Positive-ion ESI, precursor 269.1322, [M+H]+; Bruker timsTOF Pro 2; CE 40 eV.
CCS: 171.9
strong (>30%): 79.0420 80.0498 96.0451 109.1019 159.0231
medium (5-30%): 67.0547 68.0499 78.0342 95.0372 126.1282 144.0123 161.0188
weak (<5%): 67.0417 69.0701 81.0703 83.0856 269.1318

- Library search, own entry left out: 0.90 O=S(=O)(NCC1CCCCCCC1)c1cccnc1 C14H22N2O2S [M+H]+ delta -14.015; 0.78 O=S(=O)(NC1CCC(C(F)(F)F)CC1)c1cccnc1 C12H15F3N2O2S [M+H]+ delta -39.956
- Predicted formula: C13H20N2O2S
- Structure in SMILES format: O=S(=O)(NCCCC1CCCC1)c1cccnc1
